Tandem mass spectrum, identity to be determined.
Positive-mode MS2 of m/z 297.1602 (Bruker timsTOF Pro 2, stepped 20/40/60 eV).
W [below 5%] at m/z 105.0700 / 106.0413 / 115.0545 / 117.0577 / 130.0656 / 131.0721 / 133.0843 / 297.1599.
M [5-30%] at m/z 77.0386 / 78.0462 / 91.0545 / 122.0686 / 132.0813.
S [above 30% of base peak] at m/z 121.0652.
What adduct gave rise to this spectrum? [M+H]+. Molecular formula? C18H20N2O2. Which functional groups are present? amide, methoxy, aniline nitrogen, benzene ring. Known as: 2-(2,3-dihydro-1H-indol-1-yl)-N-[(4-methoxyphenyl)methyl]acetamide. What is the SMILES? c1ccc2c(c1)N(CC(=O)NCc1ccc(OC)cc1)CC2.
